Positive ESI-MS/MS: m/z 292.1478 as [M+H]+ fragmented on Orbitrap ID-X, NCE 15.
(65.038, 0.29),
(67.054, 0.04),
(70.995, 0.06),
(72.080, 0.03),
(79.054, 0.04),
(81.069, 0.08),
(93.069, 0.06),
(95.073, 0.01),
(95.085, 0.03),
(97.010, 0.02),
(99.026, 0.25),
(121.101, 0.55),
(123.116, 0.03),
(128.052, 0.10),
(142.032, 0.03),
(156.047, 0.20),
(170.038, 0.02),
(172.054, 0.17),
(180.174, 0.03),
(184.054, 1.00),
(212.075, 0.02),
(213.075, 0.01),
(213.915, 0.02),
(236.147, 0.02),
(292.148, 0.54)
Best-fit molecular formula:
C15H21N3OS
Assigned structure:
O=C(c1csnn1)N(CCC1CC2CCC1C2)C1CC1
